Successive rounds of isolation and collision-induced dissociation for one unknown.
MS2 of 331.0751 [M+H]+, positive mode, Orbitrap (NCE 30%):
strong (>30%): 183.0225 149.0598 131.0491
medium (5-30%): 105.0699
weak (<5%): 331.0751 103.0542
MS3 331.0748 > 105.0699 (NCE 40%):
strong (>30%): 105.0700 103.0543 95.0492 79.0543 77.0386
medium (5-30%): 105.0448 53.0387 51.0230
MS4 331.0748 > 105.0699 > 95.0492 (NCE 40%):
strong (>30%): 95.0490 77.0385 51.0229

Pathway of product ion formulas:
C16H15N2O4S+ -(C8H6N2O4S)-> C8H9+
Neutral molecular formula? C16H14N2O4S. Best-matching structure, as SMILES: N#Cc1ccccc1S(=O)(=O)NCCc1cccc(C(=O)O)c1.
